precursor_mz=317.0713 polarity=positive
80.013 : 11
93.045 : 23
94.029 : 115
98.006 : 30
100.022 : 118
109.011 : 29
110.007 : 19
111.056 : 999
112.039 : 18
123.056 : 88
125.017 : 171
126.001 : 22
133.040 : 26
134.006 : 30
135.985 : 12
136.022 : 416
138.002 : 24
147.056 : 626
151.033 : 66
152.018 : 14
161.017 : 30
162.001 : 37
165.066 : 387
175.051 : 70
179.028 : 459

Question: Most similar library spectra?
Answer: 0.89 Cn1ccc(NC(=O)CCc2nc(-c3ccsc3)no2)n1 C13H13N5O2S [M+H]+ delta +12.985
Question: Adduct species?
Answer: [M+H]+
Question: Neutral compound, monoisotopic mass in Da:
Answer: 316.0630
Question: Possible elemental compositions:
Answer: C9H15F2N2O6P (+1.4 ppm), C14H12N4O3S (+3.2 ppm), C21H13ClO (-4.6 ppm), C9H10F2N8OS (-8.3 ppm); 76 CHNOPSFCl formulas within 10 ppm
Question: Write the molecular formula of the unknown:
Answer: C14H12N4O3S
Question: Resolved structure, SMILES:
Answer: O=C(CCc1nc(-c2ccsc2)no1)Nc1ncccc1O
Question: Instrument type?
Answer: Bruker timsTOF Pro 2
Question: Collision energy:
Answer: 40 eV
Question: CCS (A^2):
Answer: 168.1
